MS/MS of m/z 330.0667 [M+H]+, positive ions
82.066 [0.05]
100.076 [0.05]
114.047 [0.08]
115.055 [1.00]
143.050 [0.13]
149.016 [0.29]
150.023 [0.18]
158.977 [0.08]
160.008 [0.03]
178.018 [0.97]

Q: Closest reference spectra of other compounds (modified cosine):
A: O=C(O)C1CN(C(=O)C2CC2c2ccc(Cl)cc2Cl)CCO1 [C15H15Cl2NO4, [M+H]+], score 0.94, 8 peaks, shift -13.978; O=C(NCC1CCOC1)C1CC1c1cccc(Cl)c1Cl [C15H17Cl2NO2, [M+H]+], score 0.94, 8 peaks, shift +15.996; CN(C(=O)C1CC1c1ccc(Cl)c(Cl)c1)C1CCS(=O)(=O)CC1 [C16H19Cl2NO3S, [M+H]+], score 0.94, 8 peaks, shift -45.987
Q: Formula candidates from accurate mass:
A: C11H12FN5O4S (+0.1 ppm), C11H18ClF2N3S2 (-1.4 ppm), C15H17Cl2NO3 (+2.7 ppm), C11H15N5O3S2 (-6.7 ppm), C15H12N3O4P (+8.8 ppm); 80 CHNOPSFCl formulas within 10 ppm
Q: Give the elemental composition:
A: C15H17Cl2NO3
Q: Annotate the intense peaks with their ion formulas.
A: 158.977 C7H5Cl2+; 150.023 C9H7Cl+; 149.016 C9H6Cl+; 143.050 C10H7O+; 115.055 C9H7+; 114.047 C9H6+; 100.076 C5H10NO+; 82.066 C5H8N+
Q: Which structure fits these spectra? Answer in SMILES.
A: O=C(C1CC1c1ccc(Cl)cc1Cl)N1CC(O)CC1CO
Q: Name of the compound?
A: 1-[2-(2,4-dichlorophenyl)cyclopropanecarbonyl]-5-(hydroxymethyl)pyrrolidin-3-ol
Q: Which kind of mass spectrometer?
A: Bruker timsTOF Pro 2
Q: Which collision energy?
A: 60 eV
Q: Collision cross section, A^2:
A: 174.6
